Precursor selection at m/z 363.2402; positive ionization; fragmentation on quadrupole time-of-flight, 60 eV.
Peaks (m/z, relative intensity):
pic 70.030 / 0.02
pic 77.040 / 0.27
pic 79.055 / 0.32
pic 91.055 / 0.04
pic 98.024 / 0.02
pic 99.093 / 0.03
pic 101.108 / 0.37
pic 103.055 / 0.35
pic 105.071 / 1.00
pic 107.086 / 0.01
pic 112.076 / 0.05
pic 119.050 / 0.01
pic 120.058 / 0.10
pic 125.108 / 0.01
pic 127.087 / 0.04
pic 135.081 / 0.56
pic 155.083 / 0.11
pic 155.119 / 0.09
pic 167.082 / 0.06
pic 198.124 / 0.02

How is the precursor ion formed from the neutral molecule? [M+H]+
Neutral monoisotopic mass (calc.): 362.2318
Which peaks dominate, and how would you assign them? 155.083 C7H11N2O2+; 135.081 C9H11O+; 120.058 C6H6N3+; 105.071 C8H9+; 103.055 C8H7+; 101.108 C5H13N2+; 79.055 C6H7+; 77.040 C6H5+
What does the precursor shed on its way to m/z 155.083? C12H20N2O
Q: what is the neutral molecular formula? C19H30N4O3
Groups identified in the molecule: amide; methoxy; tertiary amine; urea; benzene ring; piperazine
Enter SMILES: COc1ccccc1C(C)N(C)C(=O)NCCC(=O)N1CCN(C)CC1
